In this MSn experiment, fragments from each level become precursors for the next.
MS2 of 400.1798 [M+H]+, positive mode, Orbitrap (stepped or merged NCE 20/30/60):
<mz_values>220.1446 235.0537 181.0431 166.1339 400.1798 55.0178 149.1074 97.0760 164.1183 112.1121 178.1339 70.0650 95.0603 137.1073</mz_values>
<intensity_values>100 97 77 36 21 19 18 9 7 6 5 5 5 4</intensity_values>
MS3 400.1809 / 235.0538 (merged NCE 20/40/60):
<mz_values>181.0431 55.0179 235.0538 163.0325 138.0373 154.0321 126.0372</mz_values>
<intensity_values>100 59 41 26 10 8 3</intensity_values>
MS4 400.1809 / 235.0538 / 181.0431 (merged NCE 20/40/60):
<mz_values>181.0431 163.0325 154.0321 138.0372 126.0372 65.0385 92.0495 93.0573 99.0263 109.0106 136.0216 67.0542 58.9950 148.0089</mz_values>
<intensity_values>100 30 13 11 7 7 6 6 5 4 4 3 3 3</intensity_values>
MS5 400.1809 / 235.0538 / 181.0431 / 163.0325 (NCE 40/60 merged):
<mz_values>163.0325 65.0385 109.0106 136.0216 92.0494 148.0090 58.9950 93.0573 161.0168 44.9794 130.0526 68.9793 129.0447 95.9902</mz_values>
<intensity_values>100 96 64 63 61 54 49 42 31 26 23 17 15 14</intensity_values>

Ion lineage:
C20H26N5O2S+, minus C9H15N3 gives C11H11N2O2S+, minus C3H2O gives C8H9N2OS+, minus H2O gives C8H7N2S+
Formula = C20H25N5O2S
Smiles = n1[nH]c(C)cc1C1CCCN(C(=O)CCn2cnc3sc(C)c(C)c3c2=O)C1
